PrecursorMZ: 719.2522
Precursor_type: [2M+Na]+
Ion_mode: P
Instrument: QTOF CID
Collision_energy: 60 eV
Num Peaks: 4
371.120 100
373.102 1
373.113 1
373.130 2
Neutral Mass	348.1308
Formula	C18H21FN2O2S
